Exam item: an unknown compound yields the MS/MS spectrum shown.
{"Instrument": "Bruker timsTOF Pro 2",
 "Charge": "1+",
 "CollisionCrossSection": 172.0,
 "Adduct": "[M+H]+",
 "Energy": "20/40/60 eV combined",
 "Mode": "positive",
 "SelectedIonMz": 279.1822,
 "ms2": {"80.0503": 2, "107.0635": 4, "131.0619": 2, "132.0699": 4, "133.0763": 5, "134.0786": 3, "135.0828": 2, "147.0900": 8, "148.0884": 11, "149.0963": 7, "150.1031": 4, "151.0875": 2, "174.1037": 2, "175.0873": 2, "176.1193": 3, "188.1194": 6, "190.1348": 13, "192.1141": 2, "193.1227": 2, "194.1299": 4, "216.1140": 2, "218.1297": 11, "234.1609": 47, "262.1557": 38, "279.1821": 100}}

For [M+H]+ the neutral molecule weighs 279.1822 - 1.0073 = 278.1749.
For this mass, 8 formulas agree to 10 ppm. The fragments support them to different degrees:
C11H23FN4O3 -1.8 ppm, 67%
C14H22N4O2 +2.3 ppm, 87%
C12H27N2O3P -3.6 ppm, 81%
C13H27ClN2O2 -4.3 ppm, 14%
C9H23ClN8 +5.4 ppm, 47%
Scoring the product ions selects C14H22N4O2 (mass error +2.3 ppm, RDBE 6).
Annotated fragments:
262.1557 C14H20N3O2+, loss of ammonia (H3N)
234.1609 C13H20N3O+, loss of formamide (or NH3 + CO) (CH3NO)
218.1297 C12H16N3O+, loss of C2H7NO
190.1348 C11H16N3+, loss of C3H7NO2
148.0884 C8H10N3+, loss of C6H13NO2
The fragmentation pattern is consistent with Cc1nc(N2CCOCC2)ccc1NC(=O)C(C)(C)N, formula C14H22N4O2.
